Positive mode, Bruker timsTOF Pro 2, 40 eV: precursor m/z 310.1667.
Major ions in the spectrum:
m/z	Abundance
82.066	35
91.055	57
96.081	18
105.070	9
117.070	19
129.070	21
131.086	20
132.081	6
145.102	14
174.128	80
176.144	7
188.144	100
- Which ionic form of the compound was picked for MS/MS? [M+H]+
- Give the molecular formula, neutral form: C17H19N5O
- Annotated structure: N#Cc1ncn(CC(=O)N2CCC(Cc3ccccc3)CC2)n1
